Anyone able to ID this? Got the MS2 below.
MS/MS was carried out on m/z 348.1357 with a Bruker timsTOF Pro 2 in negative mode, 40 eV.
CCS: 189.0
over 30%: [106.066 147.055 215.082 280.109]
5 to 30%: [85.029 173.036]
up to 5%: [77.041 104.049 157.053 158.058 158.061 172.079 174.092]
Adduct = [M-H]-
Fragments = 280.109 C16H14N3O2-, 215.082 C12H11N2O2-, 173.036 C9H5N2O2-, 147.055 C8H7N2O-, 106.066 C7H8N-
Formula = C20H19N3O3
Groups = amide, benzene ring
Smiles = Cc1nc2cc(NC(=O)c3ccccc3N(C)C(=O)C3CC3)ccc2o1
